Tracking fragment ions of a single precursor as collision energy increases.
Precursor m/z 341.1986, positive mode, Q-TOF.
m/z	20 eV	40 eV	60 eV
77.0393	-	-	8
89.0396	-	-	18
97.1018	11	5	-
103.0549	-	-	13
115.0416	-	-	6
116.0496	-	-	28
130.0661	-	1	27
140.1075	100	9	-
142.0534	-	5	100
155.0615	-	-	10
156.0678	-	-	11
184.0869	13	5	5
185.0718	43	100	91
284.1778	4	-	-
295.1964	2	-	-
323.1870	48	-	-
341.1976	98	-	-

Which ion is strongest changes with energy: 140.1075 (C8H14NO+) at the low end, 142.0534 (C9H6N2+) at the high end.
Ionization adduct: [M+H]+. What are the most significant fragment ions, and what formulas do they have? 323.1870 C19H23N4O+; 185.0718 C11H9N2O+; 184.0869 C11H10N3+; 156.0678 C10H8N2+; 155.0615 C10H7N2+; 142.0534 C9H6N2+; 140.1075 C8H14NO+; 130.0661 C9H8N+. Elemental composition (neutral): C19H24N4O2. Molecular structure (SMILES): CCC1(CC)CNC(=O)C1NC(=O)c1cc(C)n(-c2ccccc2)n1.
